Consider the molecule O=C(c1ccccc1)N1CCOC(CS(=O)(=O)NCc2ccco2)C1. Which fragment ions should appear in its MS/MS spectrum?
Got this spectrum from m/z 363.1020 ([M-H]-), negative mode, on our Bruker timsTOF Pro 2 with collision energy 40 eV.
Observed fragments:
63.961 | 6 = O2S-; 64.969 | 13 = HO2S-; 78.985 | 13 = CH3O2S-; 114.986 | 8 = C4H3O2S-; 120.996 | 3 = C3H5O3S-; 121.030 | 34; 134.061 | 9 = C8H8NO-; 138.056 | 5; 141.997 | 29 = C5H4NO2S-; 146.061 | 4 = C9H8NO-; 150.053 | 5; 160.008 | 100 = C5H6NO3S-; 162.051 | 4; 162.056 | 24 = C9H8NO2-; 164.070 | 18; 164.076 | 4; 174.057 | 5 = C10H8NO2-; 174.094 | 3; 200.073 | 13
Ion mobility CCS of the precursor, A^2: 192.5
